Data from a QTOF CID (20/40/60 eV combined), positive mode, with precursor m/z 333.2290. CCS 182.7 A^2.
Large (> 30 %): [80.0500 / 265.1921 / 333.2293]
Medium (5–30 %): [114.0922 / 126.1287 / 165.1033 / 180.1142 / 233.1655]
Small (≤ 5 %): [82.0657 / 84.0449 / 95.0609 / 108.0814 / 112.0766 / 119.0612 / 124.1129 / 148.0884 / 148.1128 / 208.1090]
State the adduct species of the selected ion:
[M+H]+
What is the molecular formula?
C18H28N4O2
Detected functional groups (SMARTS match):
amide, methoxy, tertiary amine, pyrrolidine, imidazole
What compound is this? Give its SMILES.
COC1CC(c2ncc[nH]2)N(CC(=O)N(C2CCCC2)C2CC2)C1
